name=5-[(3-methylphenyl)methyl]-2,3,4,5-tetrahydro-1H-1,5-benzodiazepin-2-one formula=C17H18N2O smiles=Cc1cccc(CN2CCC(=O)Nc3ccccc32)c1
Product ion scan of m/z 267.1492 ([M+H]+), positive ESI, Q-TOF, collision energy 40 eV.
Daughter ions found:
> 30 %: m/z 105.070
5–30 %: m/z 77.039	79.054	103.054	119.061
